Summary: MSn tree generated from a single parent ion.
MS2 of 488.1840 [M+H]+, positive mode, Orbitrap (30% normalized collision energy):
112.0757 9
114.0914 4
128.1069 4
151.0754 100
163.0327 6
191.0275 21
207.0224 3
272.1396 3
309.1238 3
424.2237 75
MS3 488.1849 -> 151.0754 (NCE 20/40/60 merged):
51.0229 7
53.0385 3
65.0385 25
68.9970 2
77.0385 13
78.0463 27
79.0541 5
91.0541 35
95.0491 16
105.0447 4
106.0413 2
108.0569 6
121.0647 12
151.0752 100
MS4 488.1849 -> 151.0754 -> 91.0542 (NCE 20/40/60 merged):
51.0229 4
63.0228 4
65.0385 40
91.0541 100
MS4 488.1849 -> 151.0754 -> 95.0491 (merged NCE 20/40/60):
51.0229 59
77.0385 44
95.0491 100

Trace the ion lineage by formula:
C24H30N3O6S+ -(C15H19N3O4S)-> C9H11O2+ -(C2H4O2)-> C7H7+
C24H30N3O6S+ -(C15H19N3O4S)-> C9H11O2+ -(C3H4O)-> C6H7O+
Q: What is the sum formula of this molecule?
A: C24H29N3O6S
Q: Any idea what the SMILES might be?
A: COc1cc(CS(=O)(=O)c2nc3ccccc3n2CC(=O)N2CC(C)OC(C)C2)cc(OC)c1
